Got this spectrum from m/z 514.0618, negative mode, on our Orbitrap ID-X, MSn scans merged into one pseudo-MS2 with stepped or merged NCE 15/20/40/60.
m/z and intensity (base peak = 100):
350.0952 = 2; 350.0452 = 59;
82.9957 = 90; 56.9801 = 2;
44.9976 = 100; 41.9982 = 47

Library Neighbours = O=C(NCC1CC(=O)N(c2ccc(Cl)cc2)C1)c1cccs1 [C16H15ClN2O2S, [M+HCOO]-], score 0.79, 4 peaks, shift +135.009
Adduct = [M+HCOO]-
Candidate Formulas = C27H8F5N3 (-0.5 ppm), C21H18F3NO4S2 (+1.4 ppm), C18H17ClFN5O5S (+2.8 ppm), C15H20NO14P (+3.1 ppm), C19H15F4N5OS2 (-3.9 ppm); 198 CHNOPSFCl formulas within 5 ppm
Formula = C21H18F3NO4S2
Fragments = 82.9957 C4H3S-, 41.9982 CNO-
Diagnostic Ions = 41.9982 = cyanate
Smiles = O=C(c1cccs1)N(Cc1ccc(-c2cccc(C(F)(F)F)c2)o1)C1CCS(=O)(=O)C1
